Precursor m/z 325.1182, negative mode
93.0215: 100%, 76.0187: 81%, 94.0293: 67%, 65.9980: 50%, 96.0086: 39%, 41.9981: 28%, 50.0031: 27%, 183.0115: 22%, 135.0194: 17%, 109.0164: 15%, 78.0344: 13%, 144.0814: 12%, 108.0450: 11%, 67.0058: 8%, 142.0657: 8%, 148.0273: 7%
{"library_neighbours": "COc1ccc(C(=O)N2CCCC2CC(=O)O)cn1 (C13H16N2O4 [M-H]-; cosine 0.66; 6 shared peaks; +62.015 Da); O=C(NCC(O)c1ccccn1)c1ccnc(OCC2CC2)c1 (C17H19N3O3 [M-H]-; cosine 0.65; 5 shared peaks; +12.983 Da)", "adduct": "[M-H]-", "neutral_mass": "326.1267", "formula": "C18H18N2O4", "fragments": "135.0194 C6H3N2O2-; 94.0293 C5H4NO-; 93.0215 C5H3NO-; 76.0187 C5H2N-; 41.9981 CNO-", "rdbe": "11", "groups": "carboxylic acid, amide, methoxy, benzene ring, pyridine", "smiles": "COc1cc(C(=O)O)nc(C(=O)NCC2(c3ccccc3)CC2)c1", "instrument": "Orbitrap ID-X", "collision_energy": "NCE 60%"}
